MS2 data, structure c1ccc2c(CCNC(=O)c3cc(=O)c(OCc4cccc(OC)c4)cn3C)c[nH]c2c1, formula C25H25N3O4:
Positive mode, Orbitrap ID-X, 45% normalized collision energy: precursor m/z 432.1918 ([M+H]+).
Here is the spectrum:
91.0539:7 121.0645:100 169.0608:2 181.0607:6
